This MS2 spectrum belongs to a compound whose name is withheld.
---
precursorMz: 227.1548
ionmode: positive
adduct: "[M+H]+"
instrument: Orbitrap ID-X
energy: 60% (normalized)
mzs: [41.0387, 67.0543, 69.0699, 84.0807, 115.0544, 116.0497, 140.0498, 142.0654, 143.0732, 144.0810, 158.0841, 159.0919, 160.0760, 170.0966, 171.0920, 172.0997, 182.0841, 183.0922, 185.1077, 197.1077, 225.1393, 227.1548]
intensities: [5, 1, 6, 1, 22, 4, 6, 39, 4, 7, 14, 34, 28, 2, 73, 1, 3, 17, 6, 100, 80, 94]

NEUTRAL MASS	226.1470
NEUTRAL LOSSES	C5H11N (piperidine) to 142.0654
FORMULA	C15H18N2
CLASS	Aminoquinolines and derivatives
SMILES	Cc1cc(N2CCCCC2)nc2ccccc12
